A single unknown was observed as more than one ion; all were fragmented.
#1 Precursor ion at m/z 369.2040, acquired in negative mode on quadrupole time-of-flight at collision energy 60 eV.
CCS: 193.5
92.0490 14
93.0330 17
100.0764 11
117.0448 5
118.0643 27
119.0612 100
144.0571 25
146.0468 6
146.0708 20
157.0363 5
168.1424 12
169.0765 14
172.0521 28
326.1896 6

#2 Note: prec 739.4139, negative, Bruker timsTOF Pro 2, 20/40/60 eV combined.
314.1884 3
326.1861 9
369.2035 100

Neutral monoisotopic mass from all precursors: 370.2113 from 369.2040 as [M-H]-, 370.2106 from 739.4139 as [2M-H]-.
Formula	C19H26N6O2
Fragments	from the [M-H]- precursor, 144.0571 C8H6N3-, 118.0643 C8H8N-, 100.0764 C5H10NO-, 93.0330 C6H5O-, 92.0490 C6H6N-
Smiles	CC(C)(C)C(=O)N1CCC(C(=O)Nc2ccc(Cc3nnn[nH]3)cc2)CC1
